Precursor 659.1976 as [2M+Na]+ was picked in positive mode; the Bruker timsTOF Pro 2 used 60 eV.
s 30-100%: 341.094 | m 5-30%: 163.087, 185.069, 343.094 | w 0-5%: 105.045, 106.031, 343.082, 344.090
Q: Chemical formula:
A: C16H18N2O3S
Q: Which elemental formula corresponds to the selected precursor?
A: C32H36N4NaO6S2+
Q: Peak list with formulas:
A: 185.069 C9H10N2NaO+, 163.087 C9H11N2O+
Q: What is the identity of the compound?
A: N-[1-(4-methylbenzenesulfonyl)propan-2-yl]pyridine-2-carboxamide
Q: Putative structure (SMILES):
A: Cc1ccc(S(=O)(=O)CC(C)NC(=O)c2ccccn2)cc1
